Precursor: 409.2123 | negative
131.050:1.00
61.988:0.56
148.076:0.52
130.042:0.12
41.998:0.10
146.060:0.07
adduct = [M-H]-
candidate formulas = C18H39N2O2PS2 (+1.3 ppm), C22H32F2N2OS (-1.9 ppm), C24H30N2O4 (-2.4 ppm); 39 CHNOPSFCl formulas within 5 ppm
formula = C24H30N2O4
fragments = 148.076 C9H10NO-; 146.060 C9H8NO-; 131.050 C9H7O-; 130.042 C9H6O-; 41.998 CNO-
diagnostic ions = 41.998 = cyanate
rdbe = 11
smiles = CCOc1ccc(C2(CNC(=O)NC3CCc4c(O)cccc43)CCOCC2)cc1
instrument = Orbitrap ID-X
collision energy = NCE 60%
